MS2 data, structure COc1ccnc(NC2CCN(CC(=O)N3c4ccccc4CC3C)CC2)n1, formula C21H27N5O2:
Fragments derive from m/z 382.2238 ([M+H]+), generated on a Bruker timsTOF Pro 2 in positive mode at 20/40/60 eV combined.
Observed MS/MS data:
96.0818  14 (C6H10N+); 109.0408  6 (C5H5N2O+); 126.0672  3 (C5H8N3O+); 146.0974  17 (C10H12N+)
163.0752  4; 178.0985  100 (C9H12N3O+); 192.1139  3 (C10H14N3O+); 221.1406  20 (C11H17N4O+)
257.1658  6 (C16H21N2O+); 382.2244  99 (C21H28N5O2+)
CCS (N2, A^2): 195.4
